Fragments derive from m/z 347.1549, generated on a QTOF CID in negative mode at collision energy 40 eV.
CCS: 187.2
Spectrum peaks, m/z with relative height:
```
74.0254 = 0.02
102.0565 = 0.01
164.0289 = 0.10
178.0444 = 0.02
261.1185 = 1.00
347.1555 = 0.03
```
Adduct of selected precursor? [M-H]-. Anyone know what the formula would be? C17H24N4O2S. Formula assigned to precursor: C17H23N4O2S-. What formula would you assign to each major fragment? 261.1185 C13H17N4S-; 164.0289 C7H6N3S-. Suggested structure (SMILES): CCOCC(=O)N1CCC(C)(CNc2ncnc3scc(C)c23)C1.
